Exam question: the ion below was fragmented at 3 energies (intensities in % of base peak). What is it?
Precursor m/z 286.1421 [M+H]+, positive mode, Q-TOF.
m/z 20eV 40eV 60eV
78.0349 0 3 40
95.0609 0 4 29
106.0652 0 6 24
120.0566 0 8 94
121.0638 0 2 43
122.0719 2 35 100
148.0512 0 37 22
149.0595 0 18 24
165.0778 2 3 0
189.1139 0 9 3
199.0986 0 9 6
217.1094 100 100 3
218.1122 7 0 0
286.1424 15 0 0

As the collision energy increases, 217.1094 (C11H13N4O+) gives way to 122.0719 (C6H8N3+) as the dominant ion.
Question: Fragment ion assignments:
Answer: 217.1094 C11H13N4O+, 148.0512 C7H6N3O+, 122.0719 C6H8N3+, 120.0566 C6H6N3+, 95.0609 C5H7N2+
Question: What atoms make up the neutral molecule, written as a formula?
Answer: C13H15N7O
Question: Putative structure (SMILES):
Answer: O=c1cc(CN2CCCC2c2ncn[nH]2)[nH]c2ccnn12
